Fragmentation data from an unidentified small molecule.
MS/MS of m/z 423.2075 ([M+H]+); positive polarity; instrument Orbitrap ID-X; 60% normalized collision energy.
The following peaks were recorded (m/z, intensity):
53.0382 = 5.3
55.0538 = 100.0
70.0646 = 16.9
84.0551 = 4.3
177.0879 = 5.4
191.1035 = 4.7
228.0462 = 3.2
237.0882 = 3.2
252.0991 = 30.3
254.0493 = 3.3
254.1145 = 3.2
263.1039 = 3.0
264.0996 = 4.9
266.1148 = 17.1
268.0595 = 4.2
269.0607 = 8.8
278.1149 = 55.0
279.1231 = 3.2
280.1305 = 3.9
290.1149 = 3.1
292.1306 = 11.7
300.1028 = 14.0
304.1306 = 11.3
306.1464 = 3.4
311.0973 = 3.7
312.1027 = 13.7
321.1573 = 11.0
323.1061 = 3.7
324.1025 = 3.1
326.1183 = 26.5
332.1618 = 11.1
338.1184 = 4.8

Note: [M+H]+ assumed; M = 423.2075 - 1.0073 = 422.2002 Da.
There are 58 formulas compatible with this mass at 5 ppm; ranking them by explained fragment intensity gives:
C21H26N8S +0.3 ppm, 92%
C23H29F3N2S -0.3 ppm, 88%
C18H35N2O5PS -0.5 ppm, 88%
Given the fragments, C21H26N8S is the most plausible formula (+0.3 ppm; RDBE 13).
Interpreting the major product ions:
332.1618 C18H18N7+, loss of C3H9NS
326.1183 C15H16N7S+, loss of C6H11N
321.1573 C16H17N8+, loss of C5H10S
312.1027 C14H14N7S+, loss of C7H13N
304.1306 C16H14N7+, loss of C5H13NS
266.1148 C13H12N7+, loss of C8H15NS
252.0991 C12H10N7+, loss of C9H17NS
70.0646 C4H8N+, loss of C17H19N7S
55.0538 C4H7+, loss of C17H20N8S
Fragment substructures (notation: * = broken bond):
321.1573 *Nc1ncnc2c(Nc3ccccc3*)nc(N3CCNCC3)nc12
304.1306 *c1ccccc1Nc1nc(N2CCNCC2)nc2c(*)ncnc12
70.0646 *NCC1CC1
55.0538 *CC1CC1
The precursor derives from KHK-IN-1 (C21H26N8S), SMILES CSc1ccccc1Nc1nc(N2CCNCC2)nc2c(NCC3CC3)ncnc12.
Which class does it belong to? Diazinanes / Piperazines
